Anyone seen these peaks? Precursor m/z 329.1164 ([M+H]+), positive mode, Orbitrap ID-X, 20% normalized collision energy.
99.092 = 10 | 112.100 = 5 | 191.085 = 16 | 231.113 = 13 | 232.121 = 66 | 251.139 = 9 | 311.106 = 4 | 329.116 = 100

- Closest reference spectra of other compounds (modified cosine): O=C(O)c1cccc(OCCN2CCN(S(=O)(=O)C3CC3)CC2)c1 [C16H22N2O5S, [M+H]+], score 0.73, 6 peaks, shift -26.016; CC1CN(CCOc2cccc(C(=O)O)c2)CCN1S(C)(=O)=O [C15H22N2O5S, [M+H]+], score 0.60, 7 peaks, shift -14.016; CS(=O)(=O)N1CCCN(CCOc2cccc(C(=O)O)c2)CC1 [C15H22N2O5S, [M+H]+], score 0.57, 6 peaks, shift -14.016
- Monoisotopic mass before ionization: 328.1093
- What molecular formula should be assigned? C14H20N2O5S
- Precursor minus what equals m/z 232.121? CH5O3S
- Structure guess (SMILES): C1CN(S(C)(=O)=O)CCN1CCOc1cccc(C(=O)O)c1
